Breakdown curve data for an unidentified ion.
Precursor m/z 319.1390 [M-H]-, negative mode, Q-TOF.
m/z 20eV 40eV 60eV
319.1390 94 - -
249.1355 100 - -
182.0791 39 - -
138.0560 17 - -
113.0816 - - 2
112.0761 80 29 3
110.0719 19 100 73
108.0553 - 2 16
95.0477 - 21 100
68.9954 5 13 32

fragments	249.1355 C12H17N4O2-, 138.0560 C7H8NO2-, 112.0761 C6H10NO-, 110.0719 C5H8N3-, 108.0553 C5H6N3-, 68.9954 CF3-
formula	C13H19F3N4O2
smiles	N1(C(=O)Nc2cc(C)nn2C)CCCC(O)(C(F)(F)F)CC1
name	N-(1,3-dimethyl-1H-pyrazol-5-yl)-4-hydroxy-4-(trifluoromethyl)azepane-1-carboxamide
